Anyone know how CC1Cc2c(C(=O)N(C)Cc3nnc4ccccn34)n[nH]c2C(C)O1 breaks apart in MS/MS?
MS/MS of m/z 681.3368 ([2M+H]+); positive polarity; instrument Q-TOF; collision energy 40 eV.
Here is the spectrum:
MZ 341.1729, ab 100.0
MZ 132.0545, ab 22.6
MZ 310.1297, ab 6.8
MZ 132.0519, ab 4.8
